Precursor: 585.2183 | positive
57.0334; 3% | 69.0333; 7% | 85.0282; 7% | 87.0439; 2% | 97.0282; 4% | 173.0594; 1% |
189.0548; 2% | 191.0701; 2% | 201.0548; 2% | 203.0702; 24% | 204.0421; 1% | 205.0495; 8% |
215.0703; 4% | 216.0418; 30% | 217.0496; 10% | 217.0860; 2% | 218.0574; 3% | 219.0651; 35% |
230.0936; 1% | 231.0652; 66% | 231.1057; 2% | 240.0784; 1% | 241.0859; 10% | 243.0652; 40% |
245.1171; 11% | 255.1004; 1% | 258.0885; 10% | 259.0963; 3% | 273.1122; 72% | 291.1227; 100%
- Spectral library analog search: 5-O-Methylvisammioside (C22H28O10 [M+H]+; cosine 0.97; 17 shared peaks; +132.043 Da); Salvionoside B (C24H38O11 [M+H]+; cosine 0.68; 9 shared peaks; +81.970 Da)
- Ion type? [M+H]+
- Formulas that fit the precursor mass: C22H39ClFN6O5PS (-0.4 ppm), C27H36O14 (+0.9 ppm), C27H31Cl2FN10 (+2.7 ppm), C21H38ClN6O9P (-2.8 ppm), C16H35F3N10O6S2 (-4.2 ppm); 333 CHNOPSFCl formulas within 5 ppm
- Elemental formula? C27H36O14
- Canonical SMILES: COc1c2c(cc3oc(C)cc(=O)c13)OC(C(C)(C)OC1OC(COC3OCC(O)(CO)C3O)C(O)C(O)C1O)C2
- Instrument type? Orbitrap ID-X
- Which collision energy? 60% (normalized)
